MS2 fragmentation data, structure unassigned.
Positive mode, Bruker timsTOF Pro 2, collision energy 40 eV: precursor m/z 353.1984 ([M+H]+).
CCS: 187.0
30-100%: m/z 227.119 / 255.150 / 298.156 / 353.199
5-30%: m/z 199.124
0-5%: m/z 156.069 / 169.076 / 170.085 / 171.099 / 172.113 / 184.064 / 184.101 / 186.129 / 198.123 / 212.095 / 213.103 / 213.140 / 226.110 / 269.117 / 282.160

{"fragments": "255.150 C16H19N2O+; 227.119 C14H15N2O+; 199.124 C13H15N2+; 156.069 C10H8N2+", "formula": "C20H24N4O2", "groups": "aniline nitrogen, benzene ring, pyridine, morpholine", "smiles": "CCCc1ccc2nccc(N3CCOC(c4nnc(CC)o4)C3)c2c1"}
